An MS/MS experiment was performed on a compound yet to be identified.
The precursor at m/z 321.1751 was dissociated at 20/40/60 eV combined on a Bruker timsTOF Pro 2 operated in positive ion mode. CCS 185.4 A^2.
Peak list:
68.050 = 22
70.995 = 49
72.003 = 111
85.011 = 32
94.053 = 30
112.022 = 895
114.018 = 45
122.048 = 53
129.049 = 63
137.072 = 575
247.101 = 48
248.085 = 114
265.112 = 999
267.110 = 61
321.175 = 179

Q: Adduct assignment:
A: [M+H]+
Q: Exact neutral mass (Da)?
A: 320.1671
Q: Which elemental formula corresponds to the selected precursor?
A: C16H25N4OS+
Q: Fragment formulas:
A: 265.112 C12H17N4OS+; 248.085 C12H14N3OS+; 247.101 C12H15N4S+; 137.072 C7H9N2O+; 129.049 C5H9N2S+; 112.022 C5H6NS+
Q: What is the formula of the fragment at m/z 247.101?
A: C12H15N4S+
Q: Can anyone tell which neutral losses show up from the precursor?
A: C4H8 (butene) to 265.112
Q: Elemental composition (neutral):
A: C16H24N4OS
Q: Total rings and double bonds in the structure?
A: 7
Q: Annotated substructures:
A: amide, pyrazole, thiazole
Q: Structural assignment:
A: Cc1csc(CNC(=O)c2cc(C(C)C)n(C(C)(C)C)n2)n1
